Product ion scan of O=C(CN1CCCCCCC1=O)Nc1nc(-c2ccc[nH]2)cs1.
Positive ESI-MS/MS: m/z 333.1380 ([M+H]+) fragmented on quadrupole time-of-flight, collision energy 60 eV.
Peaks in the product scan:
168.1020:125[C9H14NO2+] 140.1075:356[C8H14NO+] 124.0214:36 122.0964:77[C8H12N+] 112.1125:999[C7H14N+] 99.0802:31[C6H11O+] 98.0237:30[C4H4NO2+] 96.0810:335[C6H10N+] 95.0858:130[C7H11+] 94.0656:50[C6H8N+] 93.0701:33[C7H9+] 84.0807:74[C5H10N+] 83.0858:81[C6H11+] 81.0700:146[C6H9+] 81.0567:38[C5H7N+] 80.0499:61[C5H6N+] 79.0541:62[C6H7+] 70.0656:87[C4H8N+] 68.0494:35[C4H6N+] 67.0547:57[C5H7+]
